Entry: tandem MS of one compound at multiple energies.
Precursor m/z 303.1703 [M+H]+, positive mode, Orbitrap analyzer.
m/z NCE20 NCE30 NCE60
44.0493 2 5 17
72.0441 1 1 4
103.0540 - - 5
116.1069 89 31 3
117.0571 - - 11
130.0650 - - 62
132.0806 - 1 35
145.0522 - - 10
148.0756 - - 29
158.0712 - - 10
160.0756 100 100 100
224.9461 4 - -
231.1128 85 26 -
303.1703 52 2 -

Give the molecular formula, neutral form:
C17H22N2O3
Proposed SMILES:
COc1cccc2[nH]cc(CC(=O)N3CCOCC3(C)C)c12
